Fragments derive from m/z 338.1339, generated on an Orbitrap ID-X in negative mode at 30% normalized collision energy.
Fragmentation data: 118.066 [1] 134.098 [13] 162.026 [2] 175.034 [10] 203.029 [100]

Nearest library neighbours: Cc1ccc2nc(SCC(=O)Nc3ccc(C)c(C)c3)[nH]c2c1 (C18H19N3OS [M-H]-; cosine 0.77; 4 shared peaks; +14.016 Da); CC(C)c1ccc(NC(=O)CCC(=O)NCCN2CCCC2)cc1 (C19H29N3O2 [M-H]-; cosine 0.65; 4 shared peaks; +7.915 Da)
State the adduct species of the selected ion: [M-H]-
Formula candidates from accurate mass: C13H20F3N3O4 (+1.7 ppm), C19H21N3OS (+1.9 ppm), C24H18FN (-3.4 ppm); 22 CHNOPSFCl formulas within 5 ppm
Provide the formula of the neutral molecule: C19H21N3OS
Structure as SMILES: Cc1cccc2[nH]c(SCC(=O)N(c3ccccc3)C(C)C)nc12
